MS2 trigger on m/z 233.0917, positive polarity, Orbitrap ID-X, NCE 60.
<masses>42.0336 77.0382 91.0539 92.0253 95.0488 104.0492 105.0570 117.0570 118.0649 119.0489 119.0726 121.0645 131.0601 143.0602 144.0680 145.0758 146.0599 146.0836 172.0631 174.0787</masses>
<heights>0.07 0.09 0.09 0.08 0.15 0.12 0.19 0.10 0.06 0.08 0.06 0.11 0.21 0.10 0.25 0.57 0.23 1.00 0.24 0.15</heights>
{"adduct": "[M+H]+", "neutral_mass": "232.0848", "formula": "C12H12N2O3", "diagnostic_ions": "77.0382 = phenyl", "groups": "carboxylic acid, methoxy, benzene ring, pyrazole", "smiles": "COc1ccc(-n2nc(C(=O)O)cc2C)cc1", "name": "1-(4-methoxyphenyl)-5-methyl-1H-pyrazole-3-carboxylic acid"}
